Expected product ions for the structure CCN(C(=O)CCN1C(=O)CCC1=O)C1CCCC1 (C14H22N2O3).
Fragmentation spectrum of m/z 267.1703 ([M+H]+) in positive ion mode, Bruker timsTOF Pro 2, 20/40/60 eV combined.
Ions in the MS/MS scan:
267.170/430 [C14H23N2O3+], 199.109/113 [C9H15N2O3+], 154.051/1000 [C7H8NO3+], 126.056/112 [C6H8NO2+], 114.128/203 [C7H16N+]
